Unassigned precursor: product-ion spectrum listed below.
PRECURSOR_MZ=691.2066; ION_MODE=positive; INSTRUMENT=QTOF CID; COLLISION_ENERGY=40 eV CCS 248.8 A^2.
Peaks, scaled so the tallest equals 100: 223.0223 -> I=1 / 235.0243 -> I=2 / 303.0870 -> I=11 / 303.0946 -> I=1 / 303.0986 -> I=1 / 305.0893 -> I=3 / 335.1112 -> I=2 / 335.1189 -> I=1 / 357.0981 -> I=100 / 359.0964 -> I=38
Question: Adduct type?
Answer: [2M+Na]+
Question: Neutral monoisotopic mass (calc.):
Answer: 334.1084
Question: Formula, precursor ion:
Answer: C34H38Cl2N4NaO6+
Question: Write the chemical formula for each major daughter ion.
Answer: 305.0893 C16H14N2NaO3+; 303.0870 C14H17ClN2NaO2+
Question: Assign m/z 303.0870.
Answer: C14H17ClN2NaO2+
Question: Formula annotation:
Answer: C17H19ClN2O3
Question: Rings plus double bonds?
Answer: 9
Question: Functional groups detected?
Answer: amide; methoxy; benzene ring; aryl chloride
Question: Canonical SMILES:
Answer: COC1CCCC1CNC(=O)c1ncoc1-c1ccccc1Cl
